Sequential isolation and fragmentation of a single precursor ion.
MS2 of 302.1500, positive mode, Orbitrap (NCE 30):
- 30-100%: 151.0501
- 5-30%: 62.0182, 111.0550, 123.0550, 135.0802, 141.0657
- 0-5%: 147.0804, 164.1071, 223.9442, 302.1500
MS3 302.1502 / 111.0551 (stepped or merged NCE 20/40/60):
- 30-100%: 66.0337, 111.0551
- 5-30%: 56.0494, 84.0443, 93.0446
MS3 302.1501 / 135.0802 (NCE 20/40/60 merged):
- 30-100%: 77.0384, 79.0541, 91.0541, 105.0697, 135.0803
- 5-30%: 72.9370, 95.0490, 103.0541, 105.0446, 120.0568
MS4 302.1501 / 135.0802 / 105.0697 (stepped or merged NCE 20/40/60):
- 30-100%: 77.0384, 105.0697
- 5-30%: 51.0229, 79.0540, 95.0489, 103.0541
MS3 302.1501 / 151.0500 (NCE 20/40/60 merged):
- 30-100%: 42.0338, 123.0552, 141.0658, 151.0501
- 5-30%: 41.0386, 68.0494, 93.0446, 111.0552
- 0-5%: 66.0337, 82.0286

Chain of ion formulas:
C16H20N3O3+, minus C11H13NO2 gives C5H7N2O+
C16H20N3O3+, minus C7H9N3O2 gives C9H11O+, minus CH2O gives C8H9+
C16H20N3O3+, minus C9H13NO gives C7H7N2O2+
Adduct	[M+H]+
Formula	C16H19N3O3
Smiles	COc1ccc(CCNC(=O)Cn2cncc(C)c2=O)cc1
